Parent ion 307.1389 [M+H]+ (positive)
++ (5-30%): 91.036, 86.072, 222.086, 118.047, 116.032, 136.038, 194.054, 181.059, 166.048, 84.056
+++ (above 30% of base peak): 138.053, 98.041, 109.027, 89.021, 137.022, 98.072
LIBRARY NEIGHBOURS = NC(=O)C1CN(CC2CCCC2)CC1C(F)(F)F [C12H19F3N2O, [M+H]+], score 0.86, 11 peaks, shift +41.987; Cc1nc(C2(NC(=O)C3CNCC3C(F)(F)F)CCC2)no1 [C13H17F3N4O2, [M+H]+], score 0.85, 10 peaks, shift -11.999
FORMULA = C12H17F3N4O2
GROUPS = amide; secondary amine; pyrrolidine; trifluoromethyl
SMILES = CCc1nc(CCNC(=O)C2CNCC2C(F)(F)F)no1
INSTRUMENT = Bruker timsTOF Pro 2
COLLISION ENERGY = 60 eV
